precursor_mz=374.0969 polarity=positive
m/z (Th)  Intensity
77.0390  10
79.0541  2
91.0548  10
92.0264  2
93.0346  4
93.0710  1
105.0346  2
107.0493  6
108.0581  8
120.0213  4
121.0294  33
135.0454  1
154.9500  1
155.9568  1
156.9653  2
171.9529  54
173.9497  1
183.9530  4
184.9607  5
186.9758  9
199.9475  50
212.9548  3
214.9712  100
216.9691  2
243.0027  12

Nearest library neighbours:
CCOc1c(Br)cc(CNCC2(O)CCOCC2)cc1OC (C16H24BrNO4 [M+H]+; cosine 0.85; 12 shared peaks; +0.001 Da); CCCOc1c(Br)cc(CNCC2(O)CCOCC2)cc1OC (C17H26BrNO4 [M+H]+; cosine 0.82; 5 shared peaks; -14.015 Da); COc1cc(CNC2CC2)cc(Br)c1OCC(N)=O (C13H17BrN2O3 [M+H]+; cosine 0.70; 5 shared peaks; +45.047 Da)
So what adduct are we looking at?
[M+H]+
Molecular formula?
C16H24BrNO4
Any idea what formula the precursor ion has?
C16H25BrNO4+
What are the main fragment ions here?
243.0027 C10H12BrO2+; 214.9712 C8H8BrO2+; 199.9475 C7H5BrO2+; 186.9758 C7H8BrO+; 171.9529 C6H5BrO+; 108.0581 C7H8O+; 91.0548 C7H7+; 77.0390 C6H5+
What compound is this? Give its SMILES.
CCOc1cc(CNCC2(O)CCOCC2)cc(Br)c1OC
MS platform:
Bruker timsTOF Pro 2
Energy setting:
60 eV
CCS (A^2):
186.6
